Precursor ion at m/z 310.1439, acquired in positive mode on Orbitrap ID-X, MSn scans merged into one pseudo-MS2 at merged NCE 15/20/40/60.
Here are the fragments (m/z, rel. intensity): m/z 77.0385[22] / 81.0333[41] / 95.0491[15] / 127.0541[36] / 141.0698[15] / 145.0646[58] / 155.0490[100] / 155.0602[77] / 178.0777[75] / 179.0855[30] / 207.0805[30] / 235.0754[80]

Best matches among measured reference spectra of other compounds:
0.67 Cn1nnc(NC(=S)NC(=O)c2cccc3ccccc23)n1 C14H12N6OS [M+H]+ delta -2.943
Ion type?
[M+H]+
What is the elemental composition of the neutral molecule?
C19H19NO3
Sum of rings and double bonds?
11
What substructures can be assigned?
amide, methoxy, benzene ring, furan
Propose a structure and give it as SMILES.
C(=O)(c1cccc2ccccc12)N(CCOC)Cc1ccoc1
